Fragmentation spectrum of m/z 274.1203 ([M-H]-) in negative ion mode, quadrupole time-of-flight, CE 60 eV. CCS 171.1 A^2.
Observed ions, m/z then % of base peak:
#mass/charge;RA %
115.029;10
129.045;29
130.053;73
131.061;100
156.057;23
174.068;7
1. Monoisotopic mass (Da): 275.1270
2. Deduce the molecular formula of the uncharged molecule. C14H17N3O3
3. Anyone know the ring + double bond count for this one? 8
4. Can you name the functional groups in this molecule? amide; alcohol; benzene ring; imidazole
5. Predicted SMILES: Cc1nc2c(C(=O)NC3CC(O)C(O)C3)cccc2[nH]1
